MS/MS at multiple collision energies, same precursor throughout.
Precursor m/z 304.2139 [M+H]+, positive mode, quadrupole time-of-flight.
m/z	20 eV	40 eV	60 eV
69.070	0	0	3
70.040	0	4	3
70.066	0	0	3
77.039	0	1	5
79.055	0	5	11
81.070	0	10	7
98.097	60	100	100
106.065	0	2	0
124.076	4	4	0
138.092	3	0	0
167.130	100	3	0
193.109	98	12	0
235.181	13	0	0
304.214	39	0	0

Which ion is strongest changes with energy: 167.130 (C8H15N4+) at the low end, 98.097 (C6H12N+) at the high end.
Major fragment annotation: 235.181 C14H23N2O+, 193.109 C9H13N4O+, 167.130 C8H15N4+, 98.097 C6H12N+, 81.070 C6H9+, 79.055 C6H7+. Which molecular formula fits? C16H25N5O. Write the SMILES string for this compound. O=C(NCC1CC=CCC1)N1CCC(Cn2cncn2)CC1.
